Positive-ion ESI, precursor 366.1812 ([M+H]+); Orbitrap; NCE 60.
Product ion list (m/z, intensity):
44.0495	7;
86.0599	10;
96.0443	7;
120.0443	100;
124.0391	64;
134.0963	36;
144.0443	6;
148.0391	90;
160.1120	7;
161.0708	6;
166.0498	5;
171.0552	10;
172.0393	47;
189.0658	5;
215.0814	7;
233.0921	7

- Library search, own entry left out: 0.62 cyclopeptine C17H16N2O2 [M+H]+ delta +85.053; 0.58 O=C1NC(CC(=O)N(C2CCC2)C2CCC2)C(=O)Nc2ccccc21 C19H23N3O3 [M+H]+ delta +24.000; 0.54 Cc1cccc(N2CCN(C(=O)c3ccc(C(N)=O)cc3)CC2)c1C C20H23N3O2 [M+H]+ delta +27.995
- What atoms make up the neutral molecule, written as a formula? C21H23N3O3
- Moieties: amide; lactam; tertiary amine; benzene ring; piperazine
- Proposed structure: CN1CCN(C(=O)CC2Oc3ccccc3NC2=O)C(c2ccccc2)C1
- Name: 2-[2-(4-methyl-2-phenylpiperazin-1-yl)-2-oxoethyl]-3,4-dihydro-2H-1,4-benzoxazin-3-one
